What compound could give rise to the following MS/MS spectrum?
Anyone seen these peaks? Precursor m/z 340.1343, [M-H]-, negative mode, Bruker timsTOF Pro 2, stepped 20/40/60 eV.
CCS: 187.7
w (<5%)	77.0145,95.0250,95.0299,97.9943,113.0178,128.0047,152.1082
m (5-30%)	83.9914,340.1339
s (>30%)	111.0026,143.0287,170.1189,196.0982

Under [M-H]-, neutral M equals 340.1343 + 1.0073 = 341.1416 Da.
At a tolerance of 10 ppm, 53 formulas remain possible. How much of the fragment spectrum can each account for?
C15H23N3O4S +1.9 ppm, 100%
C9H24N7O3PS +4.9 ppm, 100%
C13H20FN7OS -5.4 ppm, 100%
Fragment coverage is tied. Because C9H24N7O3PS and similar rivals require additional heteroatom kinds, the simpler C15H23N3O4S is chosen (+1.9 ppm; RDBE 6).
Fragment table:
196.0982 C10H14NO3-, loss of C5H8N2OS
170.1189 C9H16NO2-, loss of C6H6N2O2S
143.0287 C5H7N2OS-, loss of C10H15NO3
111.0026 C4H3N2S-, loss of C11H19NO4
83.9914 C3H2NS-, loss of C12H20N2O4
Explained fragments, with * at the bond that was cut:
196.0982 *C(=O)NC(C)C1CC(C(=O)O)C1(C)C
170.1189 *NC(C)C1CC(C(=O)O)C1(C)C
143.0287 *Nc1nc(COC)cs1
111.0026 *Cc1csc(N*)n1
Output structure COCc1csc(NC(=O)NC(C)C2CC(C(=O)O)C2(C)C)n1, formula C15H23N3O4S.
